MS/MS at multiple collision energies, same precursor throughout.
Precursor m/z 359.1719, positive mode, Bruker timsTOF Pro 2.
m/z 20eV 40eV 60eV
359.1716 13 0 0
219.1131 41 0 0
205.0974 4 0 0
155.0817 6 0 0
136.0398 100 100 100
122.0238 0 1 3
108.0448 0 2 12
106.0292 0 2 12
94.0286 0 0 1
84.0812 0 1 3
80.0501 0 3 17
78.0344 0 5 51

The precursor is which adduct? [M+H]+. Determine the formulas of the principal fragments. 219.1131 C12H15N2O2+; 136.0398 C7H6NO2+; 108.0448 C6H6NO+; 106.0292 C6H4NO+; 80.0501 C5H6N+; 78.0344 C5H4N+. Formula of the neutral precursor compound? C18H22N4O4. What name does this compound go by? 2-methoxy-3-(2-{5-[(2R)-oxolan-2-yl]-1,3,4-oxadiazol-2-yl}piperidine-1-carbonyl)pyridine. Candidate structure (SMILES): COc1ncccc1C(=O)N1CCCCC1c1nnc(C2CCCO2)o1.
